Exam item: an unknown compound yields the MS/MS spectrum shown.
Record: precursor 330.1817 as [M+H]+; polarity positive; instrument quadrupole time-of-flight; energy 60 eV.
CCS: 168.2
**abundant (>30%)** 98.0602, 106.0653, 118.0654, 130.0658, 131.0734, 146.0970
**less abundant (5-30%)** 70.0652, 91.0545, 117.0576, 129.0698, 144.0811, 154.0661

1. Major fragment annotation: 146.0970 C10H12N+; 131.0734 C9H9N+; 118.0654 C8H8N+
2. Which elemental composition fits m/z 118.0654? C8H8N+
3. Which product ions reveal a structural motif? 91.0545 = benzyl/tropylium, 70.0652 = pyrrolinium (proline/pyrrolidine immonium)
4. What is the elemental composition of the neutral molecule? C18H23N3O3
5. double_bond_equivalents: 9
6. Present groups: amide; lactam; benzene ring
7. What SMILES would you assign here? CNC(=O)CC(=O)N1CC(CCN2CCCC2=O)c2ccccc21
